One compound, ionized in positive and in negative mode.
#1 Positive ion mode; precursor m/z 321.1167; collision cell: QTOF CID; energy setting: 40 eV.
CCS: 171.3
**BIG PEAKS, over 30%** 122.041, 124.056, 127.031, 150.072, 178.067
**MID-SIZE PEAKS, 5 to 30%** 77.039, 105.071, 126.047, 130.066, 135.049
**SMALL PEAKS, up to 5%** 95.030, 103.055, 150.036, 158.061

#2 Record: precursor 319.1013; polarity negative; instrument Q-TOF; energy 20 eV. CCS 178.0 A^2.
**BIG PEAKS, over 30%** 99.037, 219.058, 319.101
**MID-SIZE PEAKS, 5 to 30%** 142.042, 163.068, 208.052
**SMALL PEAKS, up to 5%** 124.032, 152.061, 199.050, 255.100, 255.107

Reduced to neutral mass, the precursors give 320.1094 from 321.1167 as [M+H]+; 320.1086 from 319.1013 as [M-H]-.
1. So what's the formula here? C15H14F2N4O2
2. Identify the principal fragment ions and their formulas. from the [M-H]- precursor, 219.058 C11H8FN2O2-; 199.050 C11H7N2O2-; 163.068 C9H8FN2-; 142.042 C5H5FN3O-
3. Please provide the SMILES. Cc1[nH]nc(C(=O)NC2CCN(c3ccccc3F)C2=O)c1F
4. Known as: 4-fluoro-N-[1-(2-fluorophenyl)-2-oxopyrrolidin-3-yl]-5-methyl-1H-pyrazole-3-carboxamide
